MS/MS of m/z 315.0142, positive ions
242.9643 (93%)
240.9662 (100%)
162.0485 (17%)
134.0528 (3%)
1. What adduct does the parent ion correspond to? [M+H]+
2. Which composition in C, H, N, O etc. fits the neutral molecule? C12H12BrFN2O2
3. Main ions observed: 240.9662 C10H7BrFO+; 162.0485 C10H7FO+
4. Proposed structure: CN1C(=O)NC2CC1(C)Oc1c(F)cc(Br)cc12
5. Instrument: Bruker timsTOF Pro 2
6. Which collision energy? 40 eV
7. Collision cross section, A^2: 159.7
